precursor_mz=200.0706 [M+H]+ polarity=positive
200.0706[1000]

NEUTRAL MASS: 199.0633
FORMULA: C12H9NO2
SMILES: O=C(O)c1ccncc1-c1ccccc1
NAME: 3-Phenylisonicotinic acid
INSTRUMENT: Orbitrap ID-X
COLLISION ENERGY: 20% (normalized)
